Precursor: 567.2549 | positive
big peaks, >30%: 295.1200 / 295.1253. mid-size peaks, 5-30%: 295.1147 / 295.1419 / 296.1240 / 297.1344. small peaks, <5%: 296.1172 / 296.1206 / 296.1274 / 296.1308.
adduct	[2M+Na]+
neutral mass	272.1336
formula	C13H18F2N2O2
precursor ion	C26H36F4N4NaO4+
instrument	Bruker timsTOF Pro 2
collision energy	20 eV
ccs	221.2
